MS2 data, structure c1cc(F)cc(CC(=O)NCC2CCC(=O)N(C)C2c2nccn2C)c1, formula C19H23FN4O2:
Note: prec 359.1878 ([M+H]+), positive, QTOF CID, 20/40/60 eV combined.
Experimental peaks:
strong (>30%): 359.1899 [C19H24FN4O2+]
medium (5-30%): 124.0766 133.0769 163.0877 175.0877 194.1299 206.1300 328.1472 [C18H19FN3O2+]
